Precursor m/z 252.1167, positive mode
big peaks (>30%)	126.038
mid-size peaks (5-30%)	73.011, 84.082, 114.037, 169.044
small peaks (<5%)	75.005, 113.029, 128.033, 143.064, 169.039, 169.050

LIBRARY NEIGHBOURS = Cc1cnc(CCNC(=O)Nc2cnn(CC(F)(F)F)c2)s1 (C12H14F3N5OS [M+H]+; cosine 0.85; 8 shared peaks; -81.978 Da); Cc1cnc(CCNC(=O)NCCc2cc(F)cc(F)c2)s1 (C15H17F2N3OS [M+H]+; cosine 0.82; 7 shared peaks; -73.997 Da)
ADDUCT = [M+H-H2O]+
FORMULA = C12H19N3O2S
GROUPS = alcohol, urea, thiazole
SMILES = Cc1cnc(CCNC(=O)NCC(O)C2CC2)s1
INSTRUMENT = Bruker timsTOF Pro 2
COLLISION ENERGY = 40 eV
CCS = 157.1
